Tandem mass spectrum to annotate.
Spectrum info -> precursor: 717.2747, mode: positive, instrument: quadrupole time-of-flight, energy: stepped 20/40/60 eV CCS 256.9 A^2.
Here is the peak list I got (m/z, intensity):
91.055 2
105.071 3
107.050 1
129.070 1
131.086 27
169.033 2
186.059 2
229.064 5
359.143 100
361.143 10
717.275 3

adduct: [2M+H]+
formula: C19H22N2O3S
smiles: CS(=O)(=O)c1ccc(CNC(=O)NC2CC(c3ccccc3)C2)cc1
name: 1-[(4-methanesulfonylphenyl)methyl]-3-(3-phenylcyclobutyl)urea
